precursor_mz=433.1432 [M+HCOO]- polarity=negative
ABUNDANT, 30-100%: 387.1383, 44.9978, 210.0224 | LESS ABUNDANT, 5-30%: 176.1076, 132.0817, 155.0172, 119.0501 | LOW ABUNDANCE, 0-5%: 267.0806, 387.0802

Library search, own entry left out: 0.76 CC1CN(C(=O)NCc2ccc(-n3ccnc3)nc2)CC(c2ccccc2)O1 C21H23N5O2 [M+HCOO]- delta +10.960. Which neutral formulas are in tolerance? C13H19ClF2N10 (-0.2 ppm), C17H22F2N2O6 (+1.0 ppm), C20H24N2O4S (-1.8 ppm), C19H27F2O2PS (+3.2 ppm); 64 CHNOPSFCl formulas within 5 ppm. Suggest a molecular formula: C20H24N2O4S. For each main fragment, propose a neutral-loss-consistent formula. 387.1383 C20H23N2O4S-; 210.0224 C9H8NO3S-; 176.1076 C11H14NO-; 155.0172 C7H7O2S-; 132.0817 C9H10N-. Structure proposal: CC1CN(C(=O)NCc2ccc(S(C)(=O)=O)cc2)CC(c2ccccc2)O1. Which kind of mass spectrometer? Orbitrap ID-X. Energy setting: stepped or merged NCE 15/20/60.
